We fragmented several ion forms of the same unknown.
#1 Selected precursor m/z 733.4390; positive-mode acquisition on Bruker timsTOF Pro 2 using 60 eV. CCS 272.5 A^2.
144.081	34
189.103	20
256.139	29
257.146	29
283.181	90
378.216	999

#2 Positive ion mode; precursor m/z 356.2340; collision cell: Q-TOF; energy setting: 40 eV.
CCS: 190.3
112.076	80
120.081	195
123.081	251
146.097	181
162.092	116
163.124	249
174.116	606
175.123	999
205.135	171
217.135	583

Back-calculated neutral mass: 355.2249 from 733.4390 as [2M+Na]+; 355.2267 from 356.2340 as [M+H]+.
Molecular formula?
C21H29N3O2
What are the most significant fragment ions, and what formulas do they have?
from the [M+H]+ precursor, 217.135 C13H17N2O+, 175.123 C11H15N2+, 174.116 C11H14N2+, 163.124 C10H15N2+, 123.081 C8H11O+
Write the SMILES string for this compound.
CC(=O)N1CCN(c2ccccc2CNC(=O)C2CC23CCCC3)CC1
Common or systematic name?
N-{[2-(4-acetylpiperazin-1-yl)phenyl]methyl}spiro[2.4]heptane-1-carboxamide
